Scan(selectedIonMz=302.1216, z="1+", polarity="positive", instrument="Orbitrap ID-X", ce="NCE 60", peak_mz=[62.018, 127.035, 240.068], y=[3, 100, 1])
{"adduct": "[M+H]+", "formula": "C15H13F2N5", "fragments": "127.035 C7H5F2+", "smiles": "Fc1cccc(F)c1CNc1ncnc2c1ncn2C1CC1"}
